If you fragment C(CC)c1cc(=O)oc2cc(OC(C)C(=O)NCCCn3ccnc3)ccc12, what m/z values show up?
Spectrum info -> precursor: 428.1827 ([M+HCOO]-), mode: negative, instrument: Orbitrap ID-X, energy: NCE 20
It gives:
mz                 RelativeIntensity  Ion
44.9977            0.16
203.0709           0.32               C12H11O3-
310.1559           1.00               C18H20N3O2-
382.1774           0.47               C21H24N3O4-
